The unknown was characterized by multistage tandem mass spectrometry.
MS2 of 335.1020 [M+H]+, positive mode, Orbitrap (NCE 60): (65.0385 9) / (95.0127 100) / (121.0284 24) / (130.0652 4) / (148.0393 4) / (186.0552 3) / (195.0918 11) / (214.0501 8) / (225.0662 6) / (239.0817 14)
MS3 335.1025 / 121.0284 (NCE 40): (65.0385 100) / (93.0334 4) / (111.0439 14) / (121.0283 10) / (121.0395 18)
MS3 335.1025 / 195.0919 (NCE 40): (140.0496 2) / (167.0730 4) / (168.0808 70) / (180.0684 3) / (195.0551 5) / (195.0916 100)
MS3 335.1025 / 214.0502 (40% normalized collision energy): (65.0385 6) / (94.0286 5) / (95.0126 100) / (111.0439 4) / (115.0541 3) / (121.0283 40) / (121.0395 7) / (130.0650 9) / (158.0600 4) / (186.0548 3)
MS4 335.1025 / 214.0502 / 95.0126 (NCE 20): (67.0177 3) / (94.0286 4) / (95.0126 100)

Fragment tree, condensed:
C19H15N2O4+, minus C12H10N2O2 gives C7H5O2+
C19H15N2O4+, minus C6H4O4 gives C13H11N2+
C19H15N2O4+, minus C7H7NO gives C12H8NO3+, minus C7H5NO gives C5H3O2+
formula: C19H14N2O4
smiles: CN1C(=O)c2cc(NC(=O)c3ccco3)ccc2Oc2ccccc21
